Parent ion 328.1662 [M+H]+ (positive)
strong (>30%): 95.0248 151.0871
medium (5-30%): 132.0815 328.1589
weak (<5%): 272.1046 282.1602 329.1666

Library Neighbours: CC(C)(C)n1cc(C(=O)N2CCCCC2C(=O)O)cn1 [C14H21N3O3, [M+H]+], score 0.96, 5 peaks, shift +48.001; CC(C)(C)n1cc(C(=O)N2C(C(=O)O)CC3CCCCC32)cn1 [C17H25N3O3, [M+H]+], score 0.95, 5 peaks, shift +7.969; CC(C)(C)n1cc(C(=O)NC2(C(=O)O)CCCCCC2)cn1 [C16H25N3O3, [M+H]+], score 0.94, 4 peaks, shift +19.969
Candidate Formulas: C18H21N3O3 (+1.9 ppm), C17H26ClNO3 (-3.7 ppm), C13H22ClN7O (+4.5 ppm), C9H26N7O2PS (-5.2 ppm), C11H26N3O6P (+9.2 ppm); 36 CHNOPSFCl formulas within 10 ppm
Formula: C18H21N3O3
Groups: carboxylic acid; amide; benzene ring; pyrazole
Smiles: CC(C)(C)n1cc(C(=O)N2Cc3ccccc3CC2C(=O)O)cn1
Instrument: Bruker timsTOF Pro 2
Collision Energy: 20 eV
Ccs: 180.9
